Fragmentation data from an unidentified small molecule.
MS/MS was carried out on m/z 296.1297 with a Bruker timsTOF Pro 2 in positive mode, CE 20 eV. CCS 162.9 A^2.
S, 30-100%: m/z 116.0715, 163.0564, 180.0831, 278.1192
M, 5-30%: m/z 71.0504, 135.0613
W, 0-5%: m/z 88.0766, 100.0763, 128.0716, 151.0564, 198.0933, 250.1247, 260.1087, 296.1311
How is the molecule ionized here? [M+H]+. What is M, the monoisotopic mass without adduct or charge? 295.1220. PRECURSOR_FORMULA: C15H19FNO4+. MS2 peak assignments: 278.1192 C15H17FNO3+; 198.0933 C10H13FNO2+; 180.0831 C10H11FNO+; 163.0564 C10H8FO+; 135.0613 C9H8F+; 128.0716 C6H10NO2+; 116.0715 C5H10NO2+; 71.0504 C4H7O+. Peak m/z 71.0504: C4H7O+. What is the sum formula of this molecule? C15H18FNO4. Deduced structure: O=C(O)C(CNC(=O)C1CCCO1)Cc1cccc(F)c1.
